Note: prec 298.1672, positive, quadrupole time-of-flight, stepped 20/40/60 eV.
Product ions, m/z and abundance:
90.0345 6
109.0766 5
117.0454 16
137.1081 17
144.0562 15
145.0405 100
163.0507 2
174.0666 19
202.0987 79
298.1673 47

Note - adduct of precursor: [M+H]+
Assign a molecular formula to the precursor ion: C16H20N5O+
Interpret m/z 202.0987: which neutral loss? C5H8N2
Which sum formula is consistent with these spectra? C16H19N5O
Total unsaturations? 10
Which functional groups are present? amide; pyridine; imidazole; pyrazole
SMILES: Cc1cc(C)n(CCCNC(=O)c2cn3ccccc3n2)n1
Molecule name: N-[3-(3,5-dimethyl-1H-pyrazol-1-yl)propyl]imidazo[1,2-a]pyridine-2-carboxamide
